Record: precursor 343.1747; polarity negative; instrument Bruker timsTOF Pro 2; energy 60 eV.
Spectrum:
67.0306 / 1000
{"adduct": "[M-H]-", "neutral_mass": "344.1824", "candidate_formulas": "C16H23F3N4O (-1.2 ppm), C13H24N6O5 (+3.4 ppm), C13H25ClN8O (-5.8 ppm), C16H28F4OS (+6.6 ppm), C18H24N4O3 (-8.3 ppm); 46 CHNOPSFCl formulas within 10 ppm", "formula": "C16H23F3N4O", "fragments": "67.0306 C3H3N2-", "smiles": "O=C(NC1CCC(C(F)(F)F)CC1)N1CCC(n2ccnc2)CC1"}
